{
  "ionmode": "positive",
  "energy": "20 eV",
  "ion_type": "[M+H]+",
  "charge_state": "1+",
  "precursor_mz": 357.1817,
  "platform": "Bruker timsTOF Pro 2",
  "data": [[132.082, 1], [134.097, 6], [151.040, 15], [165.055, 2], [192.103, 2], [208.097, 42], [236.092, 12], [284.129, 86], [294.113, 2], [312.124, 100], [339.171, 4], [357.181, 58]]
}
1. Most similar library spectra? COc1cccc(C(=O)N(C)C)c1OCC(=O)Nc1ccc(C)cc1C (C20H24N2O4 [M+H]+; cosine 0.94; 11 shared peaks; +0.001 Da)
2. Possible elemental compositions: C20H24N2O4 (+2.3 ppm), C10H25FN8O3S (-2.8 ppm), C16H30ClFO5 (-6.1 ppm), C18H23F3N2O2 (+9.2 ppm), C16H20N8O2 (+9.8 ppm); 58 CHNOPSFCl formulas within 10 ppm
3. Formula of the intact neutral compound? C20H24N2O4
4. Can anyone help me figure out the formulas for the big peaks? 339.171 C20H23N2O3+; 312.124 C18H18NO4+; 284.129 C17H18NO3+; 236.092 C12H14NO4+; 208.097 C11H14NO3+; 151.040 C8H7O3+; 134.097 C9H12N+
5. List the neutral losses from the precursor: H2O (water) to 339.171; C2H7N (dimethylamine or ethylamine) to 312.124
6. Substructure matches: amide, methoxy, benzene ring
7. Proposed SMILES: CCc1ccc(NC(=O)COc2c(OC)cccc2C(=O)N(C)C)cc1
